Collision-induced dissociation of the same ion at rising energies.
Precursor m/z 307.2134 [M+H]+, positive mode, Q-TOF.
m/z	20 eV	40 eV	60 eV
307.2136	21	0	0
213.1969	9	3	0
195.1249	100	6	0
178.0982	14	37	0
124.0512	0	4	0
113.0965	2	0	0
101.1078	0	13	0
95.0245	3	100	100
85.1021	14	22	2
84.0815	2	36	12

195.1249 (C9H15N4O+) dominates at low energy and 95.0245 (C4H3N2O+) at high energy.
Assigned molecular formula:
C16H26N4O2
Candidate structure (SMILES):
CC(C(=O)NC1CCN(C(=O)c2cn[nH]c2)CC1)C(C)(C)C
Identify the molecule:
2,3,3-trimethyl-N-[1-(1H-pyrazole-4-carbonyl)piperidin-4-yl]butanamide
